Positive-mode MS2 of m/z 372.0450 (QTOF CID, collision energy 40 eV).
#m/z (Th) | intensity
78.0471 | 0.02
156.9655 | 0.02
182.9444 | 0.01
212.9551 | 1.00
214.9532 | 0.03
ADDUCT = [M+H]+
FORMULA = C15H18BrNO5
SMILES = O=C(O)CC1(NCc2cc3c(cc2Br)OCO3)CCOCC1
